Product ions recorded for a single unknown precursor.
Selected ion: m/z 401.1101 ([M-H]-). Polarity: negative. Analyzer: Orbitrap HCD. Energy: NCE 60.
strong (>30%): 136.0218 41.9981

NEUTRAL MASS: 402.1169
PRECURSOR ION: C21H22ClN2O2S-
FRAGMENTS: 41.9981 CNO-
DIAGNOSTIC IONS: 41.9981 = cyanate
FORMULA: C21H23ClN2O2S
RDBE: 11
GROUPS: amide, thioether, benzene ring, piperidine, aryl chloride
SMILES: CSc1ccc(CNC(=O)C2CCCN(C(=O)c3ccccc3Cl)C2)cc1
NAME: 1-(2-CHLOROBENZOYL)-N-{[4-(METHYLSULFANYL)PHENYL]METHYL}PIPERIDINE-3-CARBOXAMIDE
